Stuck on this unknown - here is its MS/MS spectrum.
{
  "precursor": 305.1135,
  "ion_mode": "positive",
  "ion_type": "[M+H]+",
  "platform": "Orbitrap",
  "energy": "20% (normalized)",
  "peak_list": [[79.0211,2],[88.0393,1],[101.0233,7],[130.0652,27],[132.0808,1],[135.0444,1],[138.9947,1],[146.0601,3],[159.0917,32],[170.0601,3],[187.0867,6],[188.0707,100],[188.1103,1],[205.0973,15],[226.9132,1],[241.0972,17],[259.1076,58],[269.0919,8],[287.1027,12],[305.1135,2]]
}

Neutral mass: 304.1059. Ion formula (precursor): C15H17N2O5+. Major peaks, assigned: 259.1076 C14H15N2O3+, 188.0707 C11H10NO2+, 159.0917 C10H11N2+. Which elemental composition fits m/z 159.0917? C10H11N2+. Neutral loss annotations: CH2O2 (formic acid (or H2O + CO)) to 259.1076. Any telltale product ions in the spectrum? 159.0917 = tryptophan immonium; 130.0652 = indolylmethyl (quinolinium). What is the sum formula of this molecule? C15H16N2O5. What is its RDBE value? 9. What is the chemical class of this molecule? Organic acids and derivatives > Carboxylic acids and derivatives > Amino acids, peptides, and analogues. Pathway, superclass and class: Amino acids and Peptides / Small peptides. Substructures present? carboxylic acid; amide; benzene ring; indole. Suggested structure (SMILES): O=C(O)CCC(=O)NC(Cc1c[nH]c2ccccc12)C(=O)O. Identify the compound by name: N-(3-carboxypropanoyl)tryptophan. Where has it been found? Glycine max.
